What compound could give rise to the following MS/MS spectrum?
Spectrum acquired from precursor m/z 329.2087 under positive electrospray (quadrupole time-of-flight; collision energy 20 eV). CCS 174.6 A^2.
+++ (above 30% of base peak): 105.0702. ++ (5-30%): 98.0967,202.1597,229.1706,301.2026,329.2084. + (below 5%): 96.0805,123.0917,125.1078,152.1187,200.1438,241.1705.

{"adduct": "[M+H]+", "formula": "C17H24N6O", "smiles": "Cc1ccc(CN2CCC(CNC(=O)Cn3cnnn3)CC2)cc1"}
